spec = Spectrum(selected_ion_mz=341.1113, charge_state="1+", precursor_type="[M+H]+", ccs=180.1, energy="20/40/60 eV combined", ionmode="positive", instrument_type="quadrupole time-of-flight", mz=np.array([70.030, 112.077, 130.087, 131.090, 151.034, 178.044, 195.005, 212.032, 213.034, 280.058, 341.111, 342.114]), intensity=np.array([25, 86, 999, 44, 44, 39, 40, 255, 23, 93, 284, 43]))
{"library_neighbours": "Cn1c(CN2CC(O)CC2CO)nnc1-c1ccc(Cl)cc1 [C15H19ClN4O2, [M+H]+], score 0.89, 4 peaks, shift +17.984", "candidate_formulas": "C11H18F6N2OS (-1.1 ppm), C14H20N4O2S2 (+3.7 ppm), C9H21ClN8S2 (+6.2 ppm), C13H24O6S2 (+7.6 ppm); 87 CHNOPSFCl formulas within 10 ppm", "formula": "C14H20N4O2S2", "smiles": "Cc1sc2nc(SCCCC(=O)NCCO)nc(N)c2c1C", "name": "4-({4-amino-5,6-dimethylthieno[2,3-d]pyrimidin-2-yl}sulfanyl)-N-(2-hydroxyethyl)butanamide"}
